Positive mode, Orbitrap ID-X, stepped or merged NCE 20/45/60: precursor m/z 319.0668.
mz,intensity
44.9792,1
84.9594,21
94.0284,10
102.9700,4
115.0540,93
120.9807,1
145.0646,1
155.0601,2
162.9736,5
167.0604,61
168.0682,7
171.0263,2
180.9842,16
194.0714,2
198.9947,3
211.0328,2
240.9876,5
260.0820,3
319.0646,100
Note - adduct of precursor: [M+H-H2O]+. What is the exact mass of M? 336.0699. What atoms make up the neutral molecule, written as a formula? C16H17ClN2O2S. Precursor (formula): C16H16ClN2OS+. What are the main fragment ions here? 115.0540 C9H7+. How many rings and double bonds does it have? 9.
